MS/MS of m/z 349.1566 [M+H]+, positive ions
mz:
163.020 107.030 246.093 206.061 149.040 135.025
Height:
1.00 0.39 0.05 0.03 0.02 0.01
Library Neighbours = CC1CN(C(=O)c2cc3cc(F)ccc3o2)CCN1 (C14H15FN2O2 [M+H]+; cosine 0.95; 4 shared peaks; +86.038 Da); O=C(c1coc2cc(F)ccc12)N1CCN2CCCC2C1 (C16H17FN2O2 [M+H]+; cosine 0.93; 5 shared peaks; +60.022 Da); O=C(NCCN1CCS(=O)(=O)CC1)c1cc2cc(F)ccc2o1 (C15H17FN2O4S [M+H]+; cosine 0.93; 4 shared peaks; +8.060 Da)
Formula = C18H21FN2O4
Fragments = 246.093 C14H13FNO2+; 163.020 C9H4FO2+; 107.030 C7H4F+
Smiles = COC(=O)CCN1CCN(C(=O)c2cc3cc(F)ccc3o2)CC1C
Instrument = Bruker timsTOF Pro 2
Collision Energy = 60 eV
Ccs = 185.7
